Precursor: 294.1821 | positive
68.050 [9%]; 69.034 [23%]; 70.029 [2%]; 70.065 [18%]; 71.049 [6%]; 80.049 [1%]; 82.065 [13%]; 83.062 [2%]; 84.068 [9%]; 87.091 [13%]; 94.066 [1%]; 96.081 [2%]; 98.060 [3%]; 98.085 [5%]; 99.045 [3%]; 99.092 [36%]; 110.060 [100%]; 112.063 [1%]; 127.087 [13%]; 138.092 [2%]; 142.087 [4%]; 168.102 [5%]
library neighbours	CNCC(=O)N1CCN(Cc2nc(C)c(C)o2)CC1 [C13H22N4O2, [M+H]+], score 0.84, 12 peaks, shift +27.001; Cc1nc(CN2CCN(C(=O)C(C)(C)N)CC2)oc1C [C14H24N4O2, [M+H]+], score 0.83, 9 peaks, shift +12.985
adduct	[M+H]+
formula	C15H23N3O3
smiles	C1CN(C(=O)C2CCOC2)CCN1Cc1nc(C)c(C)o1
instrument	Bruker timsTOF Pro 2
collision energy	60 eV
ccs	162.6
